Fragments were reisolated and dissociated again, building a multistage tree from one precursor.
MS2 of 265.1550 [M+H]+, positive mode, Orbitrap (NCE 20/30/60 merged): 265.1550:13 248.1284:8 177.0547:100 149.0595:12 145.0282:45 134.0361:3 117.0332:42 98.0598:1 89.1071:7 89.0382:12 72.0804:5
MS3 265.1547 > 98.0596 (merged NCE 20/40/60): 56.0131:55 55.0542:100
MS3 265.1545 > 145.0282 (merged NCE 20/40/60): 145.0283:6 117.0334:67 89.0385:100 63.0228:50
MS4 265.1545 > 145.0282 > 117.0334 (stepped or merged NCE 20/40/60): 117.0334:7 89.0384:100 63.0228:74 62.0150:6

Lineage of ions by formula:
C14H21N2O3+ -(C9H13NO2)-> C5H8NO+
C14H21N2O3+ -(C5H16N2O)-> C9H5O2+ -(CO)-> C8H5O+
Formula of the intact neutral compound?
C14H20N2O3
Natural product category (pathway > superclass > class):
Alkaloids / Ornithine alkaloids / Polyamines
Proposed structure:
COc1cc(C=CC(=O)NCCCCN)ccc1O
Any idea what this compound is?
Feruloylputrescine
